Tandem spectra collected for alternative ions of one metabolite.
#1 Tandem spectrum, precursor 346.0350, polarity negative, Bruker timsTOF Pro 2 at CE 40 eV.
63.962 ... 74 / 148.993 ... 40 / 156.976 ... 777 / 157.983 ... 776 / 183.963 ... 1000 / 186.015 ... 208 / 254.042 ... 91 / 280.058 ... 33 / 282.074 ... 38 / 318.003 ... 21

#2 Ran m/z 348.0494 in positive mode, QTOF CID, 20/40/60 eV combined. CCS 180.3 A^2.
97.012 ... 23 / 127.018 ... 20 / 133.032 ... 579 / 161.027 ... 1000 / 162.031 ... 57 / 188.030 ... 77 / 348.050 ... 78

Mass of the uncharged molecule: 347.0423 from 346.0350 as [M-H]-, 347.0421 from 348.0494 as [M+H]+.
FORMULA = C14H18ClNO3S2
FRAGMENTS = from the [M+H]+ precursor, 188.030 C8H11ClNS+; 161.027 C6H9O3S+; 133.032 C5H9O2S+
SMILES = CCSc1ccc(Cl)cc1NC(=O)CC1CCS(=O)(=O)C1
NAME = N-[5-chloro-2-(ethylsulfanyl)phenyl]-2-(1,1-dioxo-1lambda6-thiolan-3-yl)acetamide
